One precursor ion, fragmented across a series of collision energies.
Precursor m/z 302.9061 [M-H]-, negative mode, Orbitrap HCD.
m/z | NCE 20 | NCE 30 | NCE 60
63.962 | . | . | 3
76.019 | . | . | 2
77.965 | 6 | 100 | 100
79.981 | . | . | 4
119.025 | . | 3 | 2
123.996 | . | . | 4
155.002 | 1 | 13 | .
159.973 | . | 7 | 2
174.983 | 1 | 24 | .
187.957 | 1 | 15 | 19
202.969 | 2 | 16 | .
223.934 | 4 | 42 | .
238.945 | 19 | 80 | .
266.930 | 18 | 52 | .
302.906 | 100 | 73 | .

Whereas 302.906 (C6H5Cl2N2O4S2-) is the most intense fragment under gentle conditions, 77.965 (NO2S-) prevails under harsh ones.
FRAGMENTS: 266.930 C6H4ClN2O4S2-; 223.934 C6H4Cl2NO2S-; 187.957 C6H3ClNO2S-; 77.965 NO2S-
FORMULA: C6H6Cl2N2O4S2
SMILES: NS(=O)(=O)c1cc(Cl)c(Cl)c(S(N)(=O)=O)c1
NAME: dichlorphenamide
